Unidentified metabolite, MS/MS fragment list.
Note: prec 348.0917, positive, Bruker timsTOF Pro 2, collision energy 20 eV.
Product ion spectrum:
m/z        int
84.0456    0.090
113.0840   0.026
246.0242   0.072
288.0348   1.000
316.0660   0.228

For [M+H]+ the neutral molecule weighs 348.0917 - 1.0073 = 347.0844.
Candidate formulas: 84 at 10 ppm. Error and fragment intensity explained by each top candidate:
C12H12F3N5O4 +0.8 ppm, 100%
C14H18FNO6S +1.5 ppm, 100%
C13H17NO10 -2.4 ppm, 100%
The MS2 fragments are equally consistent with C14H18FNO6S and with C13H17NO10; C14H18FNO6S is the formula (+1.5 ppm, RDBE 6).
MS2 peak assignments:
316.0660 C13H15FNO5S+, loss of methanol (CH4O)
288.0348 C11H11FNO5S+, loss of C3H8O
246.0242 C9H9FNO4S+, loss of C5H10O2
84.0456 C4H6NO+, loss of C10H13FO5S
The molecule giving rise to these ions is COCCC1COCCN1S(=O)(=O)c1ccc(C(=O)O)c(F)c1 (C14H18FNO6S).
